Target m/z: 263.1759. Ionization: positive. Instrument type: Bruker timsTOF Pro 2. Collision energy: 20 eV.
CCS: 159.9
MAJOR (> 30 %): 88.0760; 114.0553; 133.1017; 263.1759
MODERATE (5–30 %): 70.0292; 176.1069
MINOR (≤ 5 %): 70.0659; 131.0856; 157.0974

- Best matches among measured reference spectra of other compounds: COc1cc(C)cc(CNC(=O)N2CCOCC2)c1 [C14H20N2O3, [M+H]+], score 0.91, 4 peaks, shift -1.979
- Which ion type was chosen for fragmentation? [M+H]+
- So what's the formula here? C15H22N2O2
- Write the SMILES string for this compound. O=C(NCCc1ccc(C)cc1C)N1CCOCC1
